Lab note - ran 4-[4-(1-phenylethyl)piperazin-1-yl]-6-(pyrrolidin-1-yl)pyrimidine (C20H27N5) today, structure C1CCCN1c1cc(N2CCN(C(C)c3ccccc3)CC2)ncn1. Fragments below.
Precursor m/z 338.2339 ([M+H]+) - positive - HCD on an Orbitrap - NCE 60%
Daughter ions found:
105.0699 100 C8H9+
149.0950 7 C8H11N3+
150.0900 11 C7H10N4+
163.1106 11
165.1137 6 C8H13N4+
177.1136 18 C9H13N4+
178.1215 42 C9H14N4+
191.1292 72 C10H15N4+
205.1451 9 C11H17N4+
232.1561 13 C12H18N5+
234.1717 15 C12H20N5+
338.2340 17 C20H28N5+
